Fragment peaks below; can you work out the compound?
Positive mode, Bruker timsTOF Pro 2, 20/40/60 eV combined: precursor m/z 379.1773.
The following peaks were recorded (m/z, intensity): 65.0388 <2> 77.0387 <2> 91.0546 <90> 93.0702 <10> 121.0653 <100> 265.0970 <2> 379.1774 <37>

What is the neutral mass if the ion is [M+H]+? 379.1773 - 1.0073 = 378.1700 Da.
Elemental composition C21H22N4O3 (+2.2 ppm, RDBE 13), picked from 88 formulas within 10 ppm.
Taking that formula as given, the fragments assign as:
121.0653 C8H9O+, loss of C13H14N4O2
93.0702 C7H9+, loss of C14H14N4O3
91.0546 C7H7+, loss of C14H16N4O3; benzyl/tropylium
The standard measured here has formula C21H22N4O3 and structure c1cccc(OC)c1Cn1cnc2cc(C(=O)N3CC(C)(C(N)=O)C3)ccc21.
